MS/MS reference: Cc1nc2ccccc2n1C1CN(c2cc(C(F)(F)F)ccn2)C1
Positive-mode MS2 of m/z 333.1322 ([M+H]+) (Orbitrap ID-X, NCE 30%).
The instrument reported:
HIGH: 201.0633 [C9H8F3N2+] | MID: 159.0915 [C10H11N2+] 191.0426 333.1319 [C17H16F3N4+] | LOW: 164.0316 173.0320 [C7H4F3N2+]
